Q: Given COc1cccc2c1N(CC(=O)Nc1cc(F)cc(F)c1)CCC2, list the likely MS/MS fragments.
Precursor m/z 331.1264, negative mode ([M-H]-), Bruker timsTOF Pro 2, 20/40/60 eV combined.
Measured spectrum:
mass/charge | int | Annotation
128.0320 | 20 | C6H4F2N-
132.0455 | 7 | C8H6NO-
146.0601 | 4 | C9H8NO-
168.0266 | 72 | C8H4F2NO-
271.0689 | 21 | C15H9F2N2O-
299.1005 | 10 | C17H13F2N2O-
331.1270 | 100 | C18H17F2N2O2-
CCS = 177.8
